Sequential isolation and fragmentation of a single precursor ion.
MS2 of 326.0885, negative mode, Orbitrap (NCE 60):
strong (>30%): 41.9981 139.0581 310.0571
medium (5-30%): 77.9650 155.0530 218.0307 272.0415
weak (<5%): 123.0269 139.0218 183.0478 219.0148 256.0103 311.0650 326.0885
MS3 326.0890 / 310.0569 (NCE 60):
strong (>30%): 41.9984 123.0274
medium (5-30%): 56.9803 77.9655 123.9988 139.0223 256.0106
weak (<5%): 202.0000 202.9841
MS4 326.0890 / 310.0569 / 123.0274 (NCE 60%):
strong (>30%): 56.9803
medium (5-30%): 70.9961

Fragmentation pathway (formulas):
C15H20NO3S2-, minus CH4 gives C14H16NO3S2-, minus C7H9NO3S gives C7H7S-
Q: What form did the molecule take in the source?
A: [M-H]-
Q: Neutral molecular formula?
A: C15H21NO3S2
Q: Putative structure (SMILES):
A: CC(C)(C)c1ccc(S(=O)(=O)NC(=O)C2CC=CCC2)s1
